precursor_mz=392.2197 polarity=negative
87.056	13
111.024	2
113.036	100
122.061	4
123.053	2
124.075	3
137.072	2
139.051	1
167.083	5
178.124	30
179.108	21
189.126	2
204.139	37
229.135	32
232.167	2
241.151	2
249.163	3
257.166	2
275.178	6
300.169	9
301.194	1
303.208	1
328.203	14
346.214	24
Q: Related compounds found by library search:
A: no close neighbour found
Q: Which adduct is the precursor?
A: [M+HCOO]-
Q: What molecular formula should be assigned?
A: C19H29N3O3
Q: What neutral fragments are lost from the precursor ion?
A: CH2O2 (formic acid from the adduct) to 346.214
Q: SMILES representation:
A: CC(NC(=O)C1CCCN1C(=O)C12CC3CC(CC(C3)C1)C2)C(N)=O
Q: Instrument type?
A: Bruker timsTOF Pro 2
Q: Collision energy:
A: 60 eV
Q: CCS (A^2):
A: 191.4
